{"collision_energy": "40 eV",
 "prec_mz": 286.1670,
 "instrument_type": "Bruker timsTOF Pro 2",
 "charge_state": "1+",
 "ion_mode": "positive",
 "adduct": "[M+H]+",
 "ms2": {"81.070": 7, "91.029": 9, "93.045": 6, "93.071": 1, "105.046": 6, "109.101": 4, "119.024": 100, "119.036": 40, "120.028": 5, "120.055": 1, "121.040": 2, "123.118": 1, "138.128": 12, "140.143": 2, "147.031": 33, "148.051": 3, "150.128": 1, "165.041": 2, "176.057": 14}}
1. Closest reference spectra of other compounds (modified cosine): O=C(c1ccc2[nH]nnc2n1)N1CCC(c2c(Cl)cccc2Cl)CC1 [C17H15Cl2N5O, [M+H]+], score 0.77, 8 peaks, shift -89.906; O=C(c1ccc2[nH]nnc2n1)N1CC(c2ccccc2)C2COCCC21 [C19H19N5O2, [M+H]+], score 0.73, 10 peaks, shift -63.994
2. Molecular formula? C15H19N5O
3. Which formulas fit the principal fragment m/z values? 176.057 C7H6N5O+, 147.031 C6H3N4O+, 138.128 C9H16N+, 119.036 C5H3N4+, 109.101 C8H13+, 81.070 C6H9+
4. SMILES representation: CC1(C)CN(C(=O)c2ccc3[nH]nnc3n2)C2CCCC21
